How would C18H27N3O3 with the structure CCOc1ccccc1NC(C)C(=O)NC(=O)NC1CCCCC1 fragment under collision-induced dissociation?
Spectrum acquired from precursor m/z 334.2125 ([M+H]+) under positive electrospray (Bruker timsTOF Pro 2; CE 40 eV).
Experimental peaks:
<p m="108.045" h="0.05"/>
<p m="109.053" h="0.04"/>
<p m="115.051" h="0.05"/>
<p m="120.045" h="0.09"/>
<p m="135.068" h="0.10"/>
<p m="136.076" h="0.25"/>
<p m="137.084" h="0.17"/>
<p m="164.108" h="1.00"/>
